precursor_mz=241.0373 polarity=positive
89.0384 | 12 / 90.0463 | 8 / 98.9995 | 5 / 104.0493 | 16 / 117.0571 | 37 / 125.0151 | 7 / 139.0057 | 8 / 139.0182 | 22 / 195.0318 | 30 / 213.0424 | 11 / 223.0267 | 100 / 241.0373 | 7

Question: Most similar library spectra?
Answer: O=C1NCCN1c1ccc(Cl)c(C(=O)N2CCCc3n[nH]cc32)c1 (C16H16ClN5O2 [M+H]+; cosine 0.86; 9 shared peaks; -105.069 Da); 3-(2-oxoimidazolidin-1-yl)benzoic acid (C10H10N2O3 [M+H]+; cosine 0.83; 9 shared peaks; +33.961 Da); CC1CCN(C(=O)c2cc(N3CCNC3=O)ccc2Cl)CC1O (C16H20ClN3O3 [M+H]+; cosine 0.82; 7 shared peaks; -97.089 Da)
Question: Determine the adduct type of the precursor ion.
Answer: [M+H]+
Question: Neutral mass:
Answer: 240.0302
Question: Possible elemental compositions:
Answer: C9H9N2O4P (+0.1 ppm), C10H9ClN2O3 (-0.6 ppm), C7H12O7S (-1.5 ppm), C6H10FN2O5P (-4.6 ppm); 10 CHNOPSFCl formulas within 5 ppm
Question: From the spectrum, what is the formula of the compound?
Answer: C10H9ClN2O3
Question: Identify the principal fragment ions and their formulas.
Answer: 223.0267 C10H8ClN2O2+; 213.0424 C9H10ClN2O2+; 195.0318 C9H8ClN2O+; 117.0571 C8H7N+; 104.0493 C7H6N+
Question: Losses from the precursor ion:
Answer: H2O (water) to 223.0267, CO (carbon monoxide) to 213.0424, CH2O2 (formic acid (or H2O + CO)) to 195.0318
Question: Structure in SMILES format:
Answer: O=C(O)c1cc(N2CCNC2=O)ccc1Cl
Question: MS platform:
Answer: Orbitrap ID-X, MSn scans merged into one pseudo-MS2
Question: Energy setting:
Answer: stepped or merged NCE 15/20/40/60
